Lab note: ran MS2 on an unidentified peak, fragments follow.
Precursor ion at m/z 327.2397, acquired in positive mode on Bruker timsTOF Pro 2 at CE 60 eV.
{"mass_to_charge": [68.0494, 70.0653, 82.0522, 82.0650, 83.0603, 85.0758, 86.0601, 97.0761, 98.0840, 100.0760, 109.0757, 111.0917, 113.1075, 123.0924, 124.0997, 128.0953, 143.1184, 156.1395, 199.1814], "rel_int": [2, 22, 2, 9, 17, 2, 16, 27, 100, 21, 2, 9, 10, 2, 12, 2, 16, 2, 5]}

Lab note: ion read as [M+H]+, so M = 327.2397 - 1.0073 = 326.2324 Da.
Only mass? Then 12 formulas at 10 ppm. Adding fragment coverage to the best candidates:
C16H30N4O3 +1.9 ppm, 100%
C10H31N8O2P +5.1 ppm, 76%
C14H27FN8 -5.7 ppm, 91%
Result: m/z 128.0953 explained (C6H12N2O+, C16H30N4O3); not explained (C14H27FN8).
Top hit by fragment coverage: C16H30N4O3 [+1.9 ppm, RDBE 4]
MS2 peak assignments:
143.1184 C7H15N2O+, loss of C9H16N2O2
124.0997 C7H12N2+, loss of C9H19N2O3
113.1075 C6H13N2+, loss of C10H18N2O3
100.0760 C5H10NO+, loss of C11H21N3O2
98.0840 C5H10N2+, loss of C11H21N2O3
97.0761 C5H9N2+, loss of C11H22N2O3
86.0601 C4H8NO+, loss of C12H23N3O2
83.0603 C4H7N2+, loss of C12H24N2O3
70.0653 C4H8N+, loss of C12H23N3O3
Fragment-to-structure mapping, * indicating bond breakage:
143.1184 *CN1CCN(CC(*)O)CC1
113.1075 *CN1CCN(C*)CC1
83.0603 *N1CCN(*)CC1
Solution: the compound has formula C16H30N4O3 and SMILES COCCc1noc(CN2CCN(CC(O)C(C)(C)C)CC2)n1.
